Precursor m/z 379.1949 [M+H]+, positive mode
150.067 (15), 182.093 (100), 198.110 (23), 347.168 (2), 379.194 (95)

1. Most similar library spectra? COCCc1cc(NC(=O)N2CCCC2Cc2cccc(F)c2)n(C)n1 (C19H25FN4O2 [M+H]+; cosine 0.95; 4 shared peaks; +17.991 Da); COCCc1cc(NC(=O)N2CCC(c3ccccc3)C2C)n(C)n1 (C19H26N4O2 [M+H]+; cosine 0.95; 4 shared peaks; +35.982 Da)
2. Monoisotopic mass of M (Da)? 378.1867
3. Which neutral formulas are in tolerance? C20H28FN2O2P (+1.0 ppm), C19H24F2N4O2 (+2.4 ppm), C18H28F2O6 (+5.9 ppm), C18H32Cl2N2O2 (+9.4 ppm); 72 CHNOPSFCl formulas within 10 ppm
4. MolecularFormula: C19H24F2N4O2
5. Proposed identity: 3-(2,5-difluorophenyl)-N-[3-(2-methoxyethyl)-1-methyl-1H-pyrazol-5-yl]piperidine-1-carboxamide
6. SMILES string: COCCc1cc(NC(=O)N2CCCC(c3cc(F)ccc3F)C2)n(C)n1
7. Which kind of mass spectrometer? Bruker timsTOF Pro 2
8. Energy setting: 20 eV
9. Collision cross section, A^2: 192.6
